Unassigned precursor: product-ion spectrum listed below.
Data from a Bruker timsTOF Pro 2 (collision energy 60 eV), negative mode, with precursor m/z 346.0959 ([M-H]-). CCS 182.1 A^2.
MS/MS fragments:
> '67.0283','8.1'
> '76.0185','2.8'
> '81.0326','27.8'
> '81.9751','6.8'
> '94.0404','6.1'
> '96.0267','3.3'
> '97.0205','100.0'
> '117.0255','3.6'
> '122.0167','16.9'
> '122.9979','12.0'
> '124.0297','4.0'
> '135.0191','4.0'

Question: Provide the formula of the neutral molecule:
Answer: C13H16F3N5OS
Question: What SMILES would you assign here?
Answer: Cc1cnc(C(C)(C)NC(=O)Nc2cnn(CC(F)(F)F)c2)s1
